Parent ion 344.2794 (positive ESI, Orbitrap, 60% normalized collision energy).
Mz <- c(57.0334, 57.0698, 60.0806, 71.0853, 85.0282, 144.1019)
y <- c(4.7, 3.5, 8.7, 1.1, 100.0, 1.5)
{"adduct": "[M]+", "formula": "C19H38NO4+", "smiles": "CCCCCCCCCCCC(=O)OC(CC(=O)O)C[N+](C)(C)C", "name": "Lauroylcarnitine"}
